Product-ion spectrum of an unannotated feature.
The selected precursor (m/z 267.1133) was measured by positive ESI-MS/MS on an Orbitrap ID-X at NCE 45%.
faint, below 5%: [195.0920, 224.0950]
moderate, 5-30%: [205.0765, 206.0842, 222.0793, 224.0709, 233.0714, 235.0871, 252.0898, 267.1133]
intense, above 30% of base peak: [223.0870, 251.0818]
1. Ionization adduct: [M+H]+
2. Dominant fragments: 252.0898 C15H12N2O2+, 251.0818 C15H11N2O2+, 235.0871 C15H11N2O+, 233.0714 C15H9N2O+, 224.0709 C14H10NO2+, 223.0870 C14H11N2O+, 206.0842 C14H10N2+, 205.0765 C14H9N2+
3. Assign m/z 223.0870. C14H11N2O+
4. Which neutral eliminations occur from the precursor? CH3 (a methyl radical) to 252.0898, CH4O (methanol) to 235.0871
5. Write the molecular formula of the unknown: C16H14N2O2
6. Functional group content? methoxy, nitrile, benzene ring, pyridine
7. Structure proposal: COc1ccc(C=C(C#N)c2cccnc2)cc1OC
